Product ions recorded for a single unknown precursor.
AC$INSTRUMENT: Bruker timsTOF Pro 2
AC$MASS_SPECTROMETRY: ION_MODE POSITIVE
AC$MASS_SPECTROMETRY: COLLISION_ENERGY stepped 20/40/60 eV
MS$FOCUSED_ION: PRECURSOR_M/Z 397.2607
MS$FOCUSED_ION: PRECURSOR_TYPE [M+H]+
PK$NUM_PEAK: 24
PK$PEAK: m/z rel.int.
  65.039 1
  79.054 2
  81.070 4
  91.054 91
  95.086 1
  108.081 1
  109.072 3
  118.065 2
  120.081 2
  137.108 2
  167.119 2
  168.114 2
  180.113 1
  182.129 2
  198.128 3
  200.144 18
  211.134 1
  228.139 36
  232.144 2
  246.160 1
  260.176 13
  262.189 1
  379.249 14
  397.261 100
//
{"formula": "C23H32N4O2", "smiles": "COCCn1nc(C)c(NC(=O)C23CCCC2CN(Cc2ccccc2)C3)c1C"}
